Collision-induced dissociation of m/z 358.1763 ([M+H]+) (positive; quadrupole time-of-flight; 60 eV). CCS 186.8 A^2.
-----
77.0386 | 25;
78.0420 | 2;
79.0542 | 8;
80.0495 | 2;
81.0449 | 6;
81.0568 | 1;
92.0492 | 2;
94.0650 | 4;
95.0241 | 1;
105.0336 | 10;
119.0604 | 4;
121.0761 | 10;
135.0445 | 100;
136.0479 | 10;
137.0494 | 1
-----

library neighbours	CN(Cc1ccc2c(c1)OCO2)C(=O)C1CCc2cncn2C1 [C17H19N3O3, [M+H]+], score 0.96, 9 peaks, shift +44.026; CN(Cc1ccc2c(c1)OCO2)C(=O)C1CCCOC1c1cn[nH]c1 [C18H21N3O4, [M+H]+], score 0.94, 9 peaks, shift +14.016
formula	C19H23N3O4
fragments	135.0445 C8H7O2+, 121.0761 C7H9N2+, 119.0604 C7H7N2+, 105.0336 C7H5O+, 94.0650 C6H8N+, 81.0449 C4H5N2+, 79.0542 C6H7+, 77.0386 C6H5+
diagnostic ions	135.0445 = methylenedioxybenzyl or methoxybenzoyl, 77.0386 = phenyl
smiles	CC(C)n1nccc1C1OCCC1C(=O)NCc1ccc2c(c1)OCO2
